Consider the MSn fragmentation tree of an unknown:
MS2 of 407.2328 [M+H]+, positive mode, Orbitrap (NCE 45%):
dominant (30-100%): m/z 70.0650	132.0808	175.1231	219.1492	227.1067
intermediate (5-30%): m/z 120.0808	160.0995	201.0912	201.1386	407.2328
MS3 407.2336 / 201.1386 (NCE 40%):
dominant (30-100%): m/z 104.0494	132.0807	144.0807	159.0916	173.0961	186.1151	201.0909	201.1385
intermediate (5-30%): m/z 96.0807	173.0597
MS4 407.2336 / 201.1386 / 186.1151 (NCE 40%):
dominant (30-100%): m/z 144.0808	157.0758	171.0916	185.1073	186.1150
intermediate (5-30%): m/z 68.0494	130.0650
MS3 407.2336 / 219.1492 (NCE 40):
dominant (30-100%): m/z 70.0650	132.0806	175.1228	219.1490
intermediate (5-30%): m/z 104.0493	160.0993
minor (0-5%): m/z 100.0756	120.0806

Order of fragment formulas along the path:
C25H31N2O3+, minus C12H14O3 gives C13H17N2+, minus CH3 gives C12H14N2+
C25H31N2O3+, minus C12H12O2 gives C13H19N2O+
{"formula": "C25H30N2O3", "smiles": "OC(COc1ccc2oc3c(c2c1)CCCC3)CN1CCN(c2ccccc2)CC1"}
